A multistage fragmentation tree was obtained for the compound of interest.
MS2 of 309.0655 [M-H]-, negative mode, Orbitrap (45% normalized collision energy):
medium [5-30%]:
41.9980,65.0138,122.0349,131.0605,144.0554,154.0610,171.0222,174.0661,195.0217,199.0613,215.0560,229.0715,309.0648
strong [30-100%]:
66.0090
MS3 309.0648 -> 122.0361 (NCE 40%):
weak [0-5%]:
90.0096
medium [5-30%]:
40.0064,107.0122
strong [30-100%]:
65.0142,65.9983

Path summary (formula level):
C12H13N4O4S- -(C7H9NO3S)-> C5H4N3O-
From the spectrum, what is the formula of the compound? C12H14N4O4S
Superclass/class: Benzenesulfonamides
Proposed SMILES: COc1cc(NS(=O)(=O)c2ccc(N)cc2)nc(OC)n1
Exam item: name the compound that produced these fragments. sulfadimethoxine
